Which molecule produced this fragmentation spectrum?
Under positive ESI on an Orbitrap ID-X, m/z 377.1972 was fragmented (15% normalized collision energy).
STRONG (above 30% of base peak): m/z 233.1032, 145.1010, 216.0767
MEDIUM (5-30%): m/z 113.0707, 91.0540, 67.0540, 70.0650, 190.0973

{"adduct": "[M+H]+", "formula": "C22H24N4O2", "smiles": "N#Cc1ccc(OC2CCN(C(=O)NC(c3ccccc3)C3CCC3)C2)nc1"}
